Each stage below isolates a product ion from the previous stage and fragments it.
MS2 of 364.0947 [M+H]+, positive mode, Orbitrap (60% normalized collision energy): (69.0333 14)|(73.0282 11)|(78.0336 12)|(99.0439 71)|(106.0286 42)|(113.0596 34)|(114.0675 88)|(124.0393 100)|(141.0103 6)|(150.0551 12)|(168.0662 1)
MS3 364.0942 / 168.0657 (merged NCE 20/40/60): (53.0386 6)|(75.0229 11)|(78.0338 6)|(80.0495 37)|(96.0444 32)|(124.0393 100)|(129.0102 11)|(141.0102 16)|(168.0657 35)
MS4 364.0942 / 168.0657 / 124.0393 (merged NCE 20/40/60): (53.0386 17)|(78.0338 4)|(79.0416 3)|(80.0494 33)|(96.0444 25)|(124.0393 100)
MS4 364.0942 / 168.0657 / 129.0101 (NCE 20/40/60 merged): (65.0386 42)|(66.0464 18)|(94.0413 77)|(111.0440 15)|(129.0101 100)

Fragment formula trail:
C18H19ClNO5+, minus C10H9ClO2 gives C8H10NO3+, minus C2H4O gives C6H6NO2+
Formula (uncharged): C18H18ClNO5. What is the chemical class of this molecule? Benzenoids > Benzene and substituted derivatives > Phenoxyacetic acid derivatives. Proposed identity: Etofibrate. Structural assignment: CC(C)(Oc1ccc(Cl)cc1)C(=O)OCCOC(=O)c1cccnc1.
